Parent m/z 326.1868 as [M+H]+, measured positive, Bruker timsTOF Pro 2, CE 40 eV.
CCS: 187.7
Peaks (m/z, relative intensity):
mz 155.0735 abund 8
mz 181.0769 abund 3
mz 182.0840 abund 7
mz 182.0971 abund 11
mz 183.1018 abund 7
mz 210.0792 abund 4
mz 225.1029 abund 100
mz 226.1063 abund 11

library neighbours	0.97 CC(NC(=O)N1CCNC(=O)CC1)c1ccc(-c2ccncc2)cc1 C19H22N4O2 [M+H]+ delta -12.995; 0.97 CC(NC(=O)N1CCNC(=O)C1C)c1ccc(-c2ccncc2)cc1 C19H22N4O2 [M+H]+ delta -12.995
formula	C19H23N3O2
fragments	225.1029 C14H13N2O+, 182.0971 C13H12N+, 155.0735 C11H9N+
rdbe	10
smiles	CC(NC(=O)N(CCO)C1CC1)c1ccc(-c2ccncc2)cc1
